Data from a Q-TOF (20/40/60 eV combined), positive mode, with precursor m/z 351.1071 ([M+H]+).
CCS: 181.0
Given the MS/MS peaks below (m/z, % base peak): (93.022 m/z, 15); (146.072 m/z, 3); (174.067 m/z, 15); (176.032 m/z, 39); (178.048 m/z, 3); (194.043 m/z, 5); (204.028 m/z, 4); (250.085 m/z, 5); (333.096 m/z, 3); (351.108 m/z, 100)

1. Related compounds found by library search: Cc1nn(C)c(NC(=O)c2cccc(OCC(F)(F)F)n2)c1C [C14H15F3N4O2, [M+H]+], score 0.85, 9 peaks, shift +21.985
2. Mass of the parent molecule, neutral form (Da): 350.0991
3. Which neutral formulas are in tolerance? C19H15FN4S (-0.9 ppm), C16H13F3N4O2 (+2.2 ppm), C9H21F2N4O4PS (+2.6 ppm), C16H16F2N4OS (-4.2 ppm), C9H23ClN4O6S (-8.2 ppm); 108 CHNOPSFCl formulas within 10 ppm
4. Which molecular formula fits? C16H13F3N4O2
5. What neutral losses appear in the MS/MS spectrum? H2O (water) to 333.096
6. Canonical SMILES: Cc1cc2cn[nH]c2cc1NC(=O)c1cccc(OCC(F)(F)F)n1
